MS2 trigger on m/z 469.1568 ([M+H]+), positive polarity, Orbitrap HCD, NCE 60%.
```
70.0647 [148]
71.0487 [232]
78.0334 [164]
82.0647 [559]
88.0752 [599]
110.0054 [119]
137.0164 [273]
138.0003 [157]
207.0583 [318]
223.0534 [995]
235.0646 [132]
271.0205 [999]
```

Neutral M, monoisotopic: 468.1501. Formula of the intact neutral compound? C20H28N4O5S2. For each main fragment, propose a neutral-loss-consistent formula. 271.0205 C10H11N2O3S2+, 207.0583 C10H11N2OS+, 137.0164 C6H5N2S+, 88.0752 C4H10NO+, 82.0647 C5H8N+. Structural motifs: amide, sulfonamide, piperidine, morpholine, thiophene. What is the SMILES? Cc1sc(-c2noc(C(C)C)n2)cc1S(=O)(=O)N1CCC(C(=O)N2CCOCC2)CC1.
